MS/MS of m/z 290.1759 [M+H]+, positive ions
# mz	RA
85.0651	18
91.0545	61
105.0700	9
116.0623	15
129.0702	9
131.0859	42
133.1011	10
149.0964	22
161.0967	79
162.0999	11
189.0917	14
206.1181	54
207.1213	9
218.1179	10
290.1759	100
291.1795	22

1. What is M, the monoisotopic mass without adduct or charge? 289.1678
2. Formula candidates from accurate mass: C17H23NO3 (+2.9 ppm), C7H21F2N7O3 (+4.3 ppm), C11H24N5O2P (+6.4 ppm); 12 CHNOPSFCl formulas within 10 ppm
3. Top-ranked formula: C17H23NO3
4. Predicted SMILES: O=C(COc1ccc2c(c1)CCCC2)NC1CCOCC1
5. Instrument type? Bruker timsTOF Pro 2
6. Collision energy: 20/40/60 eV combined
7. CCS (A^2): 176.5
